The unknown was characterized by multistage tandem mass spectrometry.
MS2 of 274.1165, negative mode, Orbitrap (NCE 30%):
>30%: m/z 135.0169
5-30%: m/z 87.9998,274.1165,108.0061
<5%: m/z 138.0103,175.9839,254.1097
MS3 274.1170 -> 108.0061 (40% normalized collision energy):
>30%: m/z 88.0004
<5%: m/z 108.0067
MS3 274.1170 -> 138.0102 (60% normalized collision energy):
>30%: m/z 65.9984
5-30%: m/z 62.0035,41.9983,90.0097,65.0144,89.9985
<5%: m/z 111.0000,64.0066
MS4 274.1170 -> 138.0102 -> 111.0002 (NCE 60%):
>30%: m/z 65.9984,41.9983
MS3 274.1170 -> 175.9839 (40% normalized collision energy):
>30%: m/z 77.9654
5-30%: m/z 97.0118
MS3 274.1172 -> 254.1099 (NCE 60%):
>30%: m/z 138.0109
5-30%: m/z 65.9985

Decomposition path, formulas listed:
C12H15F3N3O- -(C7H14F2)-> C5HFN3O- -(CHN)-> C4FN2O-
C12H15F3N3O- -(FH)-> C12H14F2N3O-
- Precursor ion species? [M-H]-
- From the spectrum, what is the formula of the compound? C12H16F3N3O
- 2D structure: CC(C)C1CC(NC(=O)c2[nH]ncc2C(F)(F)F)C1
